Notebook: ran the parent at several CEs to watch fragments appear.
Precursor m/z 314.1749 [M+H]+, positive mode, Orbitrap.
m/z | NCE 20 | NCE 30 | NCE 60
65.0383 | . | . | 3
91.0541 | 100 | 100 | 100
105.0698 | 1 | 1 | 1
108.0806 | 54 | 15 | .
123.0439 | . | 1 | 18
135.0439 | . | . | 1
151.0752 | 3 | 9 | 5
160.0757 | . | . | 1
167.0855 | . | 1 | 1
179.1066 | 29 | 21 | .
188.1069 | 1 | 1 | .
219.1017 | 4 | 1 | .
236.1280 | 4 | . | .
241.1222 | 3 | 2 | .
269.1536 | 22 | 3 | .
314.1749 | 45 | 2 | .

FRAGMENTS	179.1066 C11H15O2+; 108.0806 C7H10N+; 91.0541 C7H7+
FORMULA	C19H23NO3
SMILES	CCOc1ccc(CC(=O)NCc2ccccc2)cc1OCC
